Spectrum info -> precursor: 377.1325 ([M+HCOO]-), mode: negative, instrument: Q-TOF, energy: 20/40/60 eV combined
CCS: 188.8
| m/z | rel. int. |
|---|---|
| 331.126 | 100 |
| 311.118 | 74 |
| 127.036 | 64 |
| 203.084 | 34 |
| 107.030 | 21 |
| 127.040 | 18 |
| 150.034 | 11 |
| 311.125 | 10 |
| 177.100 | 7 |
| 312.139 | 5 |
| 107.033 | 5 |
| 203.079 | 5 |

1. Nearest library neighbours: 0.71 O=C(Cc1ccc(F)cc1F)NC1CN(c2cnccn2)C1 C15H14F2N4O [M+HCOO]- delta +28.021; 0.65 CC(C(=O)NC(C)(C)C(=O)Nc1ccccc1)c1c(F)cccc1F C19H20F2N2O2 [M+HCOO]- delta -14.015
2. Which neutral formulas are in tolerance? C15H19F3N2O3 (-1.4 ppm), C10H25N2O8P (-1.7 ppm), C18H18F2N2O2 (+2.0 ppm), C21H17FN2O (+5.4 ppm); 61 CHNOPSFCl formulas within 10 ppm
3. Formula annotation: C18H18F2N2O2
4. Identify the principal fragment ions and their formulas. 331.126 C18H17F2N2O2-, 311.118 C18H16FN2O2-, 127.036 C7H5F2-, 107.030 C7H4F-
5. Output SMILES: Fc1ccc(F)c(CC(=O)NCCNC(=O)c2cccc(C)c2)c1
